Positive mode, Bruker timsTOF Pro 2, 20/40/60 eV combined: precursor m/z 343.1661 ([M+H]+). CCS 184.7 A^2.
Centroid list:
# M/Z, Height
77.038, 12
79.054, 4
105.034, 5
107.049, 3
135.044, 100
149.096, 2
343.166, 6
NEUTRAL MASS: 342.1580
PRECURSOR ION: C19H23N2O4+
FRAGMENTS: 135.044 C8H7O2+, 107.049 C7H7O+, 105.034 C7H5O+, 79.054 C6H7+, 77.038 C6H5+
DIAGNOSTIC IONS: 135.044 = methylenedioxybenzyl or methoxybenzoyl; 107.049 = hydroxybenzyl; 77.038 = phenyl
FORMULA: C19H22N2O4
RDBE: 10
GROUPS: urea; benzene ring
SMILES: CC(C)Oc1cccc(CNC(=O)NCc2ccc3c(c2)OCO3)c1
